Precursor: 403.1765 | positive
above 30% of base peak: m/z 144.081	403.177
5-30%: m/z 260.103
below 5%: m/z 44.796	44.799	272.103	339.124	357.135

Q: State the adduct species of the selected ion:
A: [M+H]+
Q: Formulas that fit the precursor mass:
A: C23H22N4O3 (+0.1 ppm), C18H31ClF3O2P (-2.5 ppm), C17H23N8O2P (+2.6 ppm), C17H33Cl2FN2OS (+4.4 ppm), C12H24F2N6O7 (+4.4 ppm); 62 CHNOPSFCl formulas within 5 ppm
Q: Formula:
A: C23H22N4O3
Q: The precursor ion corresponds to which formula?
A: C23H23N4O3+
Q: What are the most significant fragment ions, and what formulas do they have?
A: 260.103 C13H14N3O3+, 144.081 C10H10N+
Q: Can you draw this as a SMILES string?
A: c12ccccc1c(CCNc1cc(=O)n(-c3ccccc3)nc1C(=O)OCC)c[nH]2
Q: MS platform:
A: Orbitrap ID-X
Q: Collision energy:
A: 20% (normalized)
